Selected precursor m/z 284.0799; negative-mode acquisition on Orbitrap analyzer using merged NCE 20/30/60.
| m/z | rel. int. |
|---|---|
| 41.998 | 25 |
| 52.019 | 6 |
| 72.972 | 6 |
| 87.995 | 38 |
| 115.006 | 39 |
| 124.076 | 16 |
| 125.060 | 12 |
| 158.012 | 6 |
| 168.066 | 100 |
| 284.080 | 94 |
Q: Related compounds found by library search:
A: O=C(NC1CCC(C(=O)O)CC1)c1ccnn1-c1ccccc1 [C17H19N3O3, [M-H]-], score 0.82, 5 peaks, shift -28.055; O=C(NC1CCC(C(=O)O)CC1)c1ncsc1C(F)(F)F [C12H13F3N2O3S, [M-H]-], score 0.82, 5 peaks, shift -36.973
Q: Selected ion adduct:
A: [M-H]-
Q: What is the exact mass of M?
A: 285.0880
Q: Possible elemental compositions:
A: C10H12FN5O4 (-0.5 ppm), C10H18ClF2N3S (-2.2 ppm), C12H16ClN3O3 (-3.0 ppm), C12H19Cl2F2N (+3.2 ppm); 13 CHNOPSFCl formulas within 5 ppm
Q: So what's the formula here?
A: C12H16ClN3O3
Q: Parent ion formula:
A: C12H15ClN3O3-
Q: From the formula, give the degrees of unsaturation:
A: 6
Q: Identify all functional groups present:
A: carboxylic acid, amide, pyrazole, aryl chloride
Q: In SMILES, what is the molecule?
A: Cn1ncc(Cl)c1C(=O)NC1CCC(C(=O)O)CC1
